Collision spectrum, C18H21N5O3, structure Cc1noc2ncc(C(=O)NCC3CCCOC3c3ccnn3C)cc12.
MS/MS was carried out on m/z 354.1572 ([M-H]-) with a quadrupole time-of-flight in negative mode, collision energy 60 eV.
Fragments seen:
strong (>30%): 118.0165
medium (5-30%): 89.0149 [C5HN2-] 91.0067 [C5HNO-] 134.0105 146.0126 174.0301 [C8H4N3O2-]
weak (<5%): 81.0460 [C4H5N2-] 91.0303 [C5H3N2-] 105.0210 106.0291 [C6H4NO-] 119.0247 [C6H3N2O-] 121.0151 135.0197 186.0303 [C9H4N3O2-] 186.0362 197.0852 200.0464 [C10H6N3O2-] 313.1330 [C16H17N4O3-]
CCS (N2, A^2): 191.8
